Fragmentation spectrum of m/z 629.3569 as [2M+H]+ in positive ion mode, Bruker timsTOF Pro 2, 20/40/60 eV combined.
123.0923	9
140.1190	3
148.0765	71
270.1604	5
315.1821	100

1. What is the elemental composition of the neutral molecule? C17H22N4O2
2. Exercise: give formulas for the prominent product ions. 315.1821 C17H23N4O2+; 270.1604 C16H20N3O+; 148.0765 C9H10NO+; 140.1190 C7H14N3+; 123.0923 C7H11N2+
3. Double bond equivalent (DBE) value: 9
4. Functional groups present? amide; secondary amine; benzene ring; pyrazole
5. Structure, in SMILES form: CC(C)n1ccc(CNC(=O)C2NCCOc3ccccc32)n1
